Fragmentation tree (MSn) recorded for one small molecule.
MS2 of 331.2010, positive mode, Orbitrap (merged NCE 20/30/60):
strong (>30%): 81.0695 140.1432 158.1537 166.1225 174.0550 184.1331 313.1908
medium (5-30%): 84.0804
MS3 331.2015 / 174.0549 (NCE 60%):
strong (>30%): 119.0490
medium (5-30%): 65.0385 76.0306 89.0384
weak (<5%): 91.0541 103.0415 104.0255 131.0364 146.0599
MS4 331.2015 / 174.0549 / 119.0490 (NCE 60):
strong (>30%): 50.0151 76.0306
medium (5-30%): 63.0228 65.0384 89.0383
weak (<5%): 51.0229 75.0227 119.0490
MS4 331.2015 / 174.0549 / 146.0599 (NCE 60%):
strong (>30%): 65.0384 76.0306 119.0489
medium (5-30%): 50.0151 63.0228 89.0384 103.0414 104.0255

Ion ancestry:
C19H27N2O3+, minus C9H19NO gives C10H8NO2+, minus C2HNO gives C8H7O+
C19H27N2O3+, minus C9H19NO gives C10H8NO2+, minus CO gives C9H8NO+
adduct	[M+H]+
formula	C19H26N2O3
smiles	COc1ccc2[nH]c(C(=O)N3CCC(CC(C)(C)O)CC3)cc2c1
